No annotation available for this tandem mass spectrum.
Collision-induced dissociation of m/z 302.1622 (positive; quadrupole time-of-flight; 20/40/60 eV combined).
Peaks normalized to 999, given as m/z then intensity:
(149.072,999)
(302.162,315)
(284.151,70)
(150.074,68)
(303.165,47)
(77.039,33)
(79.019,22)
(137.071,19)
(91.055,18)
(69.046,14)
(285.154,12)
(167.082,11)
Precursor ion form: [M+H]+
Neutral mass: 301.1539
Major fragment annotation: 284.151 C15H18N5O+; 149.072 C8H9N2O+
Can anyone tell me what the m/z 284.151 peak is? C15H18N5O+
In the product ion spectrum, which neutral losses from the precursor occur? H2O (water) to 284.151
Formula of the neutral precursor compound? C15H19N5O2
Substructure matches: amide, alcohol, pyrazole
Molecular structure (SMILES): O=C(NC1CC(O)C1n1cccn1)c1cc2n(n1)CCCC2
Proposed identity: N-[(1S,2R,3R)-3-hydroxy-2-(1H-pyrazol-1-yl)cyclobutyl]-4H,5H,6H,7H-pyrazolo[1,5-a]pyridine-2-carboxamide
